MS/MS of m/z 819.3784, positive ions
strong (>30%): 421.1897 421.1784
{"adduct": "[2M+Na]+", "neutral_mass": "398.1954", "formula": "C21H26N4O4", "instrument": "Bruker timsTOF Pro 2", "collision_energy": "20 eV", "ccs": "292.0"}
